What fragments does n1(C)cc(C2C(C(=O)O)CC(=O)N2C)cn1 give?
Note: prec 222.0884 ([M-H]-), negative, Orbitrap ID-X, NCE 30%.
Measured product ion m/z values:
msms = {222.0879: (1000, "C10H12N3O3-"), 94.0656: 280, 121.0766: (103, "C7H9N2-"), 112.0400: (70, "C5H6NO2-"), 81.0340: (65, "C5H5O-"), 108.0449: (47, "C6H6NO-"), 96.0449: (29, "C5H6NO-"), 78.0343: (26, "C5H4N-"), 178.0983: (24, "C9H12N3O-"), 43.0184: (23, "C2H3O-"), 176.0827: (21, "C9H10N3O-")}
